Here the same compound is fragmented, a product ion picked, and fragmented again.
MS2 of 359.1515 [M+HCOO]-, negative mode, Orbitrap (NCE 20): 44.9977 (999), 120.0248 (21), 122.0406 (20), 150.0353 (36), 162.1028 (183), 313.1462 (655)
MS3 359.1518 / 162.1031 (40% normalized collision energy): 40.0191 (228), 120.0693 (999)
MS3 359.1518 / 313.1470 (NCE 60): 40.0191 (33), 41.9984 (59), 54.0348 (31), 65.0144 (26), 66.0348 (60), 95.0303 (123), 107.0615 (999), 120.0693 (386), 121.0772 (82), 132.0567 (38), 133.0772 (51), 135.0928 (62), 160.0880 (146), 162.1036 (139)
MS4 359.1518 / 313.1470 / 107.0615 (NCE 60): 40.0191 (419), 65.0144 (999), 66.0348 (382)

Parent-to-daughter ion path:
C18H20FN4O3-, minus C9H8FNO3 gives C9H12N3-
C18H20FN4O3-, minus CH2O2 gives C17H18FN4O-, minus C11H11FN2O gives C6H7N2-
{"formula": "C17H19FN4O", "smiles": "n1c(C2CC2)cc2n1CCN(C(=O)NCc1ccc(F)cc1)C2"}
